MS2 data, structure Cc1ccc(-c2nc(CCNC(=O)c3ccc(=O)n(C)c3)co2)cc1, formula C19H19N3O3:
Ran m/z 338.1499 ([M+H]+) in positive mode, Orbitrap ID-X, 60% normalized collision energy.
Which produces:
41.0385 2
42.0338 2
53.0384 2
68.0492 4
69.0332 13
80.0491 7
95.0124 19
108.0441 17
118.0648 21
136.0390 100
158.0962 4
186.0911 2
